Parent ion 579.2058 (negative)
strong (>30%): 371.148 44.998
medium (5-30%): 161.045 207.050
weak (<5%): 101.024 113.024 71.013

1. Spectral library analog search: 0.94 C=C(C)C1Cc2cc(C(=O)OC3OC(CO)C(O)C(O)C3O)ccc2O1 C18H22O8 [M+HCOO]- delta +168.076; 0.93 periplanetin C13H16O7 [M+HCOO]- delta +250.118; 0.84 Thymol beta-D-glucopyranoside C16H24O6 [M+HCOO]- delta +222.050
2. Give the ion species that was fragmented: [M+HCOO]-
3. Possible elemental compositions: C18H36ClF5N4O4S (+1.9 ppm), C33H36Cl2O2 (-3.1 ppm), C28H33ClF2N2O4 (-3.9 ppm), C27H34O11 (-4.7 ppm); 227 CHNOPSFCl formulas within 5 ppm
4. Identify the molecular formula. C27H34O11
5. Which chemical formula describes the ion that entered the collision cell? C28H35O13-
6. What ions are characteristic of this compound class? 113.024 = hexuronic-acid or hexose ring fragment
7. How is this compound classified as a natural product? Shikimates and Phenylpropanoids; Lignans; Furofuranoid lignans
8. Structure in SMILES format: COc1ccc(C2OCC3C(c4ccc(OC5OC(CO)C(O)C(O)C5O)c(OC)c4)OCC23)cc1OC
9. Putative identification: Phillyrin
10. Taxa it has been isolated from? Forsythia suspensa, Phillyrea latifolia, Forsythia koreana and 8 more
11. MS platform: Orbitrap ID-X
12. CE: NCE 20
